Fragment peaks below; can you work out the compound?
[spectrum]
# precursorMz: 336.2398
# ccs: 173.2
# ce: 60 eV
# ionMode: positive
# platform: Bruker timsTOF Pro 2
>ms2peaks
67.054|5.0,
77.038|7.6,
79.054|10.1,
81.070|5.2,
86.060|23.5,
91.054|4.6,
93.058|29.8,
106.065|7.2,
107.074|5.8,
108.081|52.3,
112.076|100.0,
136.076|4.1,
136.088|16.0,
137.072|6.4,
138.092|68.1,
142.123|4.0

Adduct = [M+H]+
Neutral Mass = 335.2321
Precursor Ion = C17H30N5O2+
Formula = C17H29N5O2
Groups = amide; tertiary amine; morpholine
Name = N-[2-(2,2-dimethylmorpholin-4-yl)ethyl]-N,1-dimethyl-4,5,6,7-tetrahydro-1H-1,2,3-benzotriazole-6-carboxamide
Smiles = c12nnn(C)c1CC(C(=O)N(C)CCN1CCOC(C)(C)C1)CC2
